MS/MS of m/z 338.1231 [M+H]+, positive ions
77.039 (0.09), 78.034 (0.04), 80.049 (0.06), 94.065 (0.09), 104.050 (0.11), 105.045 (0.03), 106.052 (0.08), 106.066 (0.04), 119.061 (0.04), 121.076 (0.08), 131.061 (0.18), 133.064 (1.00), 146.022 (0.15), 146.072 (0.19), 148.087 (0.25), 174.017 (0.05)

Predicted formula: C15H14F3N5O. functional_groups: amide; pyridine; pyrrolidine; trifluoromethyl. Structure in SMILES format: C1(c2ccc(N)nn2)CCCN1C(=O)c1ccncc1C(F)(F)F. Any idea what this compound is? 6-{1-[3-(trifluoromethyl)pyridine-4-carbonyl]pyrrolidin-2-yl}pyridazin-3-amine. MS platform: Bruker timsTOF Pro 2. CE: 60 eV. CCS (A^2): 168.7.
